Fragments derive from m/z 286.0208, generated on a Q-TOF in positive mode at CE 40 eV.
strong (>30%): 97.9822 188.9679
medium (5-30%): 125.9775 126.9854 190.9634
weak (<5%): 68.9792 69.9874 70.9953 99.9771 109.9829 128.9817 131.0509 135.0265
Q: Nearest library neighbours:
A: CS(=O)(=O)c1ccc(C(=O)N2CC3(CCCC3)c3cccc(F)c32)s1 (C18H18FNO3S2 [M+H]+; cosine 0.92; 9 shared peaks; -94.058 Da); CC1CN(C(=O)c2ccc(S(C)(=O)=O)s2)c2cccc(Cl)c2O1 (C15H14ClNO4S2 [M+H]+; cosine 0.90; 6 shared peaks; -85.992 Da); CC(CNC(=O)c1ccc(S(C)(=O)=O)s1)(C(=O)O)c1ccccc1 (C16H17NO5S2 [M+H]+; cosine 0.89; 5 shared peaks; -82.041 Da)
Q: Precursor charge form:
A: [M+H-H2O]+
Q: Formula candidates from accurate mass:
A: C11H13NO5S2 (+1.9 ppm), C7H12F2N3O4PS (-4.4 ppm), C9H12F3NO3S2 (+10.0 ppm); 62 CHNOPSFCl formulas within 10 ppm
Q: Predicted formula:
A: C11H13NO5S2
Q: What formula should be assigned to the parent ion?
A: C11H12NO4S2+
Q: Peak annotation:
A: 188.9679 C6H5O3S2+
Q: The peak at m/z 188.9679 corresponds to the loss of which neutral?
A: C5H7NO
Q: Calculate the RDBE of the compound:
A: 6
Q: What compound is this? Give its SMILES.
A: CS(=O)(=O)c1ccc(C(=O)NCC2(C(=O)O)CC2)s1
